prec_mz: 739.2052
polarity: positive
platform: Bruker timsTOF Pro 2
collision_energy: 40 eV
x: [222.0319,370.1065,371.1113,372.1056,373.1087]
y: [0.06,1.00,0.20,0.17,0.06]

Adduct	[2M+H]+
Formula	C18H16ClN5O2
Fragments	370.1065 C18H17ClN5O2+; 222.0319 C11H9ClNO2+
Rdbe	13
Smiles	O=C(NCc1nc2cccnc2[nH]1)c1cc(N2CCCC2=O)ccc1Cl
